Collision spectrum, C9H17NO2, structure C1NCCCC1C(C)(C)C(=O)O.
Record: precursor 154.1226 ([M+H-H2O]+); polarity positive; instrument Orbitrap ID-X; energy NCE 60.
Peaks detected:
44.0493 100, 68.0492 91, 82.0648 52, 83.0726 43, 56.0492 15, 41.0384 14, 97.0073 10
